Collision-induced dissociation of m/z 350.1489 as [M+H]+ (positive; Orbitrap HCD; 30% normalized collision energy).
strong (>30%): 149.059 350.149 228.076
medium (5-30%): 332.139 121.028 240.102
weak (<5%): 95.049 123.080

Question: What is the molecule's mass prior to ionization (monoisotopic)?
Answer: 349.1426
Question: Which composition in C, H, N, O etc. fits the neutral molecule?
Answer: C20H19N3O3
Question: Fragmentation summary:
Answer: 332.139 C20H18N3O2+, 240.102 C15H14NO2+, 228.076 C12H10N3O2+, 149.059 C9H9O2+, 121.028 C7H5O2+
Question: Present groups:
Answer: amide, benzene ring
Question: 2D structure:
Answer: CCOc1ccc(C(=O)Nc2ccc(Oc3ccc(C)nn3)cc2)cc1
